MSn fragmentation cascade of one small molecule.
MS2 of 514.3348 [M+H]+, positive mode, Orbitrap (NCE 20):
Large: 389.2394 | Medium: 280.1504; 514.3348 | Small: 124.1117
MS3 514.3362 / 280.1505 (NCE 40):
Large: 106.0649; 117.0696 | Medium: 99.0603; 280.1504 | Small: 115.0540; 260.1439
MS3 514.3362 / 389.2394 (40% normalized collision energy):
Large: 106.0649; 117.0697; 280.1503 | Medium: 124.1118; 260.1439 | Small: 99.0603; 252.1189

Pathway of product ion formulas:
C29H42F2N5O+, minus C13H22N4 gives C16H20F2NO+
C29H42F2N5O+, minus C6H11N3 gives C23H31F2N2O+
{"formula": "C29H41F2N5O", "class": "Alkaloids and derivatives > Tropane alkaloids", "name": "Maraviroc", "smiles": "Cc1nnc(C(C)C)n1C1CC2CCC(C1)N2CCC(NC(=O)C1CCC(F)(F)CC1)c1ccccc1"}
